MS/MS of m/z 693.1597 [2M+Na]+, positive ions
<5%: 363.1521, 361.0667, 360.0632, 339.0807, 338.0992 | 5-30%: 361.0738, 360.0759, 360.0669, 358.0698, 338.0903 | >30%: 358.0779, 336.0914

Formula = C16H18ClN3OS
Instrument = Bruker timsTOF Pro 2
Collision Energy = 20 eV
Ccs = 255.3
